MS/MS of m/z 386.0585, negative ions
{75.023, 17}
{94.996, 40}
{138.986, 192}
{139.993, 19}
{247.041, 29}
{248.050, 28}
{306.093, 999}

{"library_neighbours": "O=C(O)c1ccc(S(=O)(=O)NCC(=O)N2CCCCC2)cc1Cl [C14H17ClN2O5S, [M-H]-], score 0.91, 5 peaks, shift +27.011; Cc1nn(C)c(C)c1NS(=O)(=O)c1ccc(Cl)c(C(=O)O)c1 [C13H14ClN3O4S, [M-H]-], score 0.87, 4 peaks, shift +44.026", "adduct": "[M-H]-", "formula": "C15H18ClN3O5S", "smiles": "COCCn1nc(C)c(NS(=O)(=O)c2ccc(C(=O)O)c(Cl)c2)c1C", "instrument": "Bruker timsTOF Pro 2", "collision_energy": "40 eV", "ccs": "179.1"}
